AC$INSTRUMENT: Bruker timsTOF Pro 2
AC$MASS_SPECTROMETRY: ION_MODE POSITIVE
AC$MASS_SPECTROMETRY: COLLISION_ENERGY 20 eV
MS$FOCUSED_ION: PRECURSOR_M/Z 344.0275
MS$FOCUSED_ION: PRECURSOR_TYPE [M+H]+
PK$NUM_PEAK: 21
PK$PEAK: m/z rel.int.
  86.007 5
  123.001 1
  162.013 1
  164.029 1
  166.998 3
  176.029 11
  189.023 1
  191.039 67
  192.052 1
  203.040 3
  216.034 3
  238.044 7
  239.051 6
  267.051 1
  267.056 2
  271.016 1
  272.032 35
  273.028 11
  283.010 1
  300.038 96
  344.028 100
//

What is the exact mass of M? 343.0198. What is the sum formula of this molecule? C14H9N5O2S2. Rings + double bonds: 13. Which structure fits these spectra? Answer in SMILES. O=c1oc(-c2cccs2)nn1Cc1csc(-c2ncccn2)n1.
